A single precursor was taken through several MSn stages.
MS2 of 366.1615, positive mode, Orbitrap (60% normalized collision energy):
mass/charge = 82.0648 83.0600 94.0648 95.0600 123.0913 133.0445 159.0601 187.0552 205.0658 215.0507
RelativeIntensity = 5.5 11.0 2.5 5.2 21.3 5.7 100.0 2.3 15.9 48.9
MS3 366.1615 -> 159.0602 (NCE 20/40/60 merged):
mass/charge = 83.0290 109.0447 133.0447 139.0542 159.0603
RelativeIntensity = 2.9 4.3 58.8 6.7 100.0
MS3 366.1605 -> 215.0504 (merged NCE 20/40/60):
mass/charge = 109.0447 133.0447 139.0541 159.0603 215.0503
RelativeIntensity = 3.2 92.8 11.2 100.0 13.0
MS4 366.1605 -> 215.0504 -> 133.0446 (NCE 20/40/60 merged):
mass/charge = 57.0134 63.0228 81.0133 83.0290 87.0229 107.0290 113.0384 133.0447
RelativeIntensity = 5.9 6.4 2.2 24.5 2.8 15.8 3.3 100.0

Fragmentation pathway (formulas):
C21H21FN3O2+ -(C10H13N3O2)-> C11H8F+
C21H21FN3O2+ -(C8H13N3)-> C13H8FO2+
1. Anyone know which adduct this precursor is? [M+H]+
2. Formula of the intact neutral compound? C21H20FN3O2
3. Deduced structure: Cc1nccn1CC1CN(C(=O)c2cccc(Oc3ccc(F)cc3)c2)C1
4. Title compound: 1-({1-[3-(4-fluorophenoxy)benzoyl]azetidin-3-yl}methyl)-2-methyl-1H-imidazole
